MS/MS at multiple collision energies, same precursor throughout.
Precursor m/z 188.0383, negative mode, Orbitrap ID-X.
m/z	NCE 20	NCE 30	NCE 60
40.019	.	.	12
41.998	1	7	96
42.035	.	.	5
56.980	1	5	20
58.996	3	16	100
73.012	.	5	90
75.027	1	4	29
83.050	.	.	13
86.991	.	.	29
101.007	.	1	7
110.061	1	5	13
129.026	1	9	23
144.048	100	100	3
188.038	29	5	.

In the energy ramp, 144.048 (C6H10NOS-) starts as the base peak and 58.996 (C2H3S-) ends as it.
- Adduct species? [M-H]-
- Peak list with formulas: 144.048 C6H10NOS-, 129.026 C5H7NOS-, 110.061 C6H8NO-, 86.991 C3H3OS-, 83.050 C5H7O-, 75.027 C3H7S-, 73.012 C3H5S-, 58.996 C2H3S-
- Formula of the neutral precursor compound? C7H11NO3S
- Compound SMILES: CC1(C)SCC(C(=O)O)NC1=O
